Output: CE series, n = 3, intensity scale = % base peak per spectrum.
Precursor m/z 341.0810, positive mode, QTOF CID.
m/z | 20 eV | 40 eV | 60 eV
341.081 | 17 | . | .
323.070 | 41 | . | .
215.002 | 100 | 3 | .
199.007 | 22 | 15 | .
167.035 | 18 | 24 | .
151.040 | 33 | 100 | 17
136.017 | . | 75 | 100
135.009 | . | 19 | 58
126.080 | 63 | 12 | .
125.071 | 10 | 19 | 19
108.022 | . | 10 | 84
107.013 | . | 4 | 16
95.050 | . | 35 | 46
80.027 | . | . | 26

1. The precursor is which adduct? [M+H]+
2. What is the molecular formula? C14H16N2O6S
3. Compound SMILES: CCc1noc(C)c1NS(=O)(=O)c1ccc(OC)c(C(=O)O)c1
